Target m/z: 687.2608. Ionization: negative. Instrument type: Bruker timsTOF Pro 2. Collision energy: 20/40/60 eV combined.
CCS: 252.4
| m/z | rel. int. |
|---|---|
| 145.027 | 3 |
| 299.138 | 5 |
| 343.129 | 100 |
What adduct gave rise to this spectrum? [2M-H]-
Candidate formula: C16H19F3N2O3
SMILES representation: CN(CC(=O)O)C1CCN(C(=O)c2cccc(C(F)(F)F)c2)CC1
